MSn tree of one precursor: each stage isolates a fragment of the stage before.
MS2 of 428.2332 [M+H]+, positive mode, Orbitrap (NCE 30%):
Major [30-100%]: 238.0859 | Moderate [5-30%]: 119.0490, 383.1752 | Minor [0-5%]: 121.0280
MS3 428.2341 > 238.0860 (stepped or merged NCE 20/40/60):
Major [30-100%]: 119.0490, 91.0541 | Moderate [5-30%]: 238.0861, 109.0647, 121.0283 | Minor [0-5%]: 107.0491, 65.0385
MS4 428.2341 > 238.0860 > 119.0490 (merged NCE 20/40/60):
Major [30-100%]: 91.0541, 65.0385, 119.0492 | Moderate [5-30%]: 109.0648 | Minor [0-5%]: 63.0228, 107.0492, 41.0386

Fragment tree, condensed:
C27H30N3O2+ -(C12H18N2)-> C15H12NO2+ -(C7H5NO)-> C8H7O+
1. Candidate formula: C27H29N3O2
2. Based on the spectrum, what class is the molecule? Benzenoids > Benzene and substituted derivatives > Anilides
3. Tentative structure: Cc1ccccc1C(=O)Nc1ccc(C(=O)N2CCCC(N(C)C)c3ccccc32)cc1
4. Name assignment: Mozavaptan
